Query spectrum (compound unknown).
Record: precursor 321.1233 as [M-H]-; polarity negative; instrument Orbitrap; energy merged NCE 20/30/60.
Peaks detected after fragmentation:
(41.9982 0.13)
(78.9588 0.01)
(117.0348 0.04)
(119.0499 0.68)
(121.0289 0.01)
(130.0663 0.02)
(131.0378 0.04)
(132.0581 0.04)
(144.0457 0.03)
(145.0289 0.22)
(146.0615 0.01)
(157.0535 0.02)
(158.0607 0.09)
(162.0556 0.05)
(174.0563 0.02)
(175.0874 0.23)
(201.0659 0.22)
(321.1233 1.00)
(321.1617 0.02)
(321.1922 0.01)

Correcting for [M-H]-, the parent compound comes out at 321.1233 + 1.0073 = 322.1306 Da.
Tolerance 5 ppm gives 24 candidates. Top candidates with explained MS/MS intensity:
C13H19N6O2P -0.4 ppm, 99%
C14H19ClN6O -1.0 ppm, 99%
C12H15FN8O2 +1.2 ppm, 99%
C19H18N2O3 -3.6 ppm, 99%
Tie-break: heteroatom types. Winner C19H18N2O3 (-3.6 ppm, RDBE 12); runner-up C13H19N6O2P needs more element kinds.
Can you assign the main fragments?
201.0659 C11H9N2O2-, loss of C8H8O
175.0874 C10H11N2O-, loss of a coumaroyl unit (C9H6O2)
162.0556 C9H8NO2-, loss of C10H9NO
158.0607 C10H8NO-, loss of C9H9NO2
145.0289 C9H5O2-, loss of C10H12N2O
132.0581 C9H8O-, loss of C10H9N2O2
119.0499 C8H7O-, loss of C11H10N2O2
117.0348 C8H5O-, loss of C11H12N2O2
41.9982 CNO-, loss of C18H17NO2; cyanate
Final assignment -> N-(p-Coumaroyl) Serotonin, C19H18N2O3, O=C(C=Cc1ccc(O)cc1)NCCc1c[nH]c2ccc(O)cc12
